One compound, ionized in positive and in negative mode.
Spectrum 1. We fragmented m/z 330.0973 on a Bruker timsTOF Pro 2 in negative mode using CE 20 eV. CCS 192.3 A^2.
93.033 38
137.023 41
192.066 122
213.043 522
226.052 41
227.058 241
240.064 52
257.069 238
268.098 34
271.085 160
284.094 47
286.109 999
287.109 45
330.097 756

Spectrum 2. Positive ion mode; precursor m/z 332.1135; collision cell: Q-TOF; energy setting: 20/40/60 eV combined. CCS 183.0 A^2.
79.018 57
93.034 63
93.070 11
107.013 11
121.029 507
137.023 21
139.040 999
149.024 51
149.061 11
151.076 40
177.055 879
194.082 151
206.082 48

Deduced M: 331.1046 from 330.0973 as [M-H]-; 331.1062 from 332.1135 as [M+H]+.
Q: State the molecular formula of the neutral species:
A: C17H17NO6
Q: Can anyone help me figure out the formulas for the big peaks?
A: from the [M+H]+ precursor, 194.082 C10H12NO3+; 177.055 C10H9O3+; 139.040 C7H7O3+; 121.029 C7H5O2+; 93.034 C6H5O+
Q: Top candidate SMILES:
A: c12ccc(C(=O)NCc3cc(C(=O)O)c(C)o3)cc1OCCCO2
